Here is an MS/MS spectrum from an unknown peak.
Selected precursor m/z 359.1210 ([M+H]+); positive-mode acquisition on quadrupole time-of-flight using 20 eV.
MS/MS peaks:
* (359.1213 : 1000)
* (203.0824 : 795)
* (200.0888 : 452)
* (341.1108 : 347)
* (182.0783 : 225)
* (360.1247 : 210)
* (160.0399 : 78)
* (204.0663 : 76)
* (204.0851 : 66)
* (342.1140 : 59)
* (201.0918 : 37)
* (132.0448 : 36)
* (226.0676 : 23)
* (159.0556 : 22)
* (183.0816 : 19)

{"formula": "C19H16F2N2O3", "smiles": "O=C(Cc1noc2ccccc12)N1CCOC(c2ccc(F)cc2F)C1", "name": "2-(1,2-benzoxazol-3-yl)-1-[2-(2,4-difluorophenyl)morpholin-4-yl]ethan-1-one"}
